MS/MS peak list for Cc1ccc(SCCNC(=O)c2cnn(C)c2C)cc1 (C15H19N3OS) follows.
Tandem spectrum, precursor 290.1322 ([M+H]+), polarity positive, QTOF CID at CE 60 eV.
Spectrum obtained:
- 123.056 | 100 <C6H7N2O+>
- 123.027 | 22 <C7H7S+>
- 96.069 | 18 <C5H8N2+>
- 79.054 | 16 <C6H7+>
- 95.061 | 14 <C5H7N2+>
- 77.039 | 12 <C6H5+>
- 82.029 | 12
- 68.050 | 7
- 81.045 | 5 <C4H5N2+>
- 109.076 | 5
- 122.071 | 4 <C6H8N3+>
- 166.098 | 2 <C8H12N3O+>
- 138.103 | 2 <C7H12N3+>
